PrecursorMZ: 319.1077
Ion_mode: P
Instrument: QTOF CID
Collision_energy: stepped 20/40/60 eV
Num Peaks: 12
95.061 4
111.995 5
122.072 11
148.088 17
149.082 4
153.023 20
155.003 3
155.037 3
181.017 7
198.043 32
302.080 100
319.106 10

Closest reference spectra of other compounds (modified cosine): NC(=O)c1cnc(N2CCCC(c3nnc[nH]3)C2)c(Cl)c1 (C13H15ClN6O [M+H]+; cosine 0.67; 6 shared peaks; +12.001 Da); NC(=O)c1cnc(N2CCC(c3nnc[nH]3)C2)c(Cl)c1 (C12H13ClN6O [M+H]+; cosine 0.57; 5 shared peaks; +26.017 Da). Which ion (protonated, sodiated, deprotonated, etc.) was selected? [M+H]+. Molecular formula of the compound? C14H15ClN6O. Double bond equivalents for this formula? 10. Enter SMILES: NC(=O)c1cnc(N2CCN(c3cnccn3)CC2)c(Cl)c1.
